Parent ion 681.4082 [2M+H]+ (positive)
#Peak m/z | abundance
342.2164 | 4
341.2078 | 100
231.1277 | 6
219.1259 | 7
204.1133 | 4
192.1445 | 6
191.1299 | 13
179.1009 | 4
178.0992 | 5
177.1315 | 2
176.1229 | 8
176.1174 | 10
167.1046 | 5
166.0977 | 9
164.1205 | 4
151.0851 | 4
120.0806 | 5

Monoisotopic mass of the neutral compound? 340.2012. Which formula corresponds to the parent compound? C18H24N6O. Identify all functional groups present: amide; pyrrolidine. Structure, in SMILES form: CCc1nnc(C)cc1C(=O)N1CCCC1c1ccc(N(C)C)nn1. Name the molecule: 6-[1-(3-ethyl-6-methylpyridazine-4-carbonyl)pyrrolidin-2-yl]-N,N-dimethylpyridazin-3-amine. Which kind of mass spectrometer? Bruker timsTOF Pro 2. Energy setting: 60 eV. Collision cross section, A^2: 269.3.
